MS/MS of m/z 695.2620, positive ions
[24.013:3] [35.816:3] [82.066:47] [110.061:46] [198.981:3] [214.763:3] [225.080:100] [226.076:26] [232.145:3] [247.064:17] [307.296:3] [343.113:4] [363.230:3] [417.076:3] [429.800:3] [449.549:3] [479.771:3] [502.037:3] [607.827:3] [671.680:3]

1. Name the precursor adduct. [2M+Na]+
2. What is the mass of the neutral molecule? 336.1368
3. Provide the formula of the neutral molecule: C14H20N6O2S
4. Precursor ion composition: C28H40N12NaO4S2+
5. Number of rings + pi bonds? 8
6. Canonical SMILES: Cc1nnc(NC(=O)CN2CCCC2c2noc(C(C)C)n2)s1
7. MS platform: Bruker timsTOF Pro 2
8. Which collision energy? 60 eV
9. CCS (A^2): 268.2
